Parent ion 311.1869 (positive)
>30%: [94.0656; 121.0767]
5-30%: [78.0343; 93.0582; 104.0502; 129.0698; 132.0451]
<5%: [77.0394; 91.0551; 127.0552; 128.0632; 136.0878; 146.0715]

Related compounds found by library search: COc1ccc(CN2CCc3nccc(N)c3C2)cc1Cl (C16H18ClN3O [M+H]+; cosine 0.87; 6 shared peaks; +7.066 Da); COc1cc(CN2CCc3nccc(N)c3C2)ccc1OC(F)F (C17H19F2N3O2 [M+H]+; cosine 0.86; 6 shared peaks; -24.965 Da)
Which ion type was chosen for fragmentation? [M+H]+
Neutral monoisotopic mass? 310.1794
Neutral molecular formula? C18H22N4O
The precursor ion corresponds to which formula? C18H23N4O+
Identify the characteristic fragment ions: 91.0551 = benzyl/tropylium, 77.0394 = phenyl
Which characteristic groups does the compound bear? amide, primary amine, secondary amine, benzene ring, pyridine, pyrrolidine
Can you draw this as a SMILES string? NC(Cc1ccccn1)C(=O)NC1CNCC1c1ccccc1
Instrument: Bruker timsTOF Pro 2
Which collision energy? 60 eV
Collision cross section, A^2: 175.2
